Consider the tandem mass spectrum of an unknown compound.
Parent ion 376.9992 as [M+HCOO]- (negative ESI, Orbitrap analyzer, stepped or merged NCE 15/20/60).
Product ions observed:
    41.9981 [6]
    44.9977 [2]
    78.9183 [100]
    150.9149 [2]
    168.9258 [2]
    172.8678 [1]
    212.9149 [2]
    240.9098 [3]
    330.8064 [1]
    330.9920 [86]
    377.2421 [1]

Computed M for [M+HCOO]-: 376.9992 - 44.9982 = 332.0010
Allowing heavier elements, C11H13BrN2O5 fits at +0.6 ppm (RDBE 6).
Reading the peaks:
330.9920 C11H12BrN2O5-, loss of formic acid from the adduct (CH2O2)
78.9183 Br-, loss of C12H14N2O7; bromide
41.9981 CNO-, loss of C11H14BrNO6; cyanate
What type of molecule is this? Pyrimidine nucleosides / Pyrimidine 2-deoxyribonucleosides
The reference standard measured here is Brivudine, C11H13BrN2O5, O=c1[nH]c(=O)n(C2CC(O)C(CO)O2)cc1C=CBr.
